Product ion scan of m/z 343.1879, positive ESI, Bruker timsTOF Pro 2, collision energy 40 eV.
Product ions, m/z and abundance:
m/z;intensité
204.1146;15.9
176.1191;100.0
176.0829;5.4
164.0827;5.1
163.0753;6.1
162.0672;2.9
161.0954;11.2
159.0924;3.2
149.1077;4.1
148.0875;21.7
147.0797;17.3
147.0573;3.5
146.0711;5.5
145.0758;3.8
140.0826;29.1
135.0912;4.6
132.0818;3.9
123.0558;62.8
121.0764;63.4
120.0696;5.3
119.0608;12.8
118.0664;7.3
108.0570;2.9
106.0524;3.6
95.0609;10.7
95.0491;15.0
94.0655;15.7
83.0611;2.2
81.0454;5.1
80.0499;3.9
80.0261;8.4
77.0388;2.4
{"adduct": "[M+H]+", "formula": "C17H22N6O2", "smiles": "COc1ccc(CNC2CC(=O)N(C3CC3)C2c2ccnn2C)nn1", "name": "(4R,5R)-1-cyclopropyl-4-{[(6-methoxypyridazin-3-yl)methyl]amino}-5-(1-methyl-1H-pyrazol-5-yl)pyrrolidin-2-one"}
